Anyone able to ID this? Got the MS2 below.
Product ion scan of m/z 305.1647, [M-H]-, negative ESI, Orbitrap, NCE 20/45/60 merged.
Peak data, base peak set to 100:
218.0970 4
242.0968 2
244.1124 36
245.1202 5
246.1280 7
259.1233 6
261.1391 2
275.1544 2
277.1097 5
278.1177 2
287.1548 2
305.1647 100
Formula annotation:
C20H22N2O
Identify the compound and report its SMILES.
OCCNC1CCCc2c1[nH]c1ccc(-c3ccccc3)cc21
Give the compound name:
CASIN
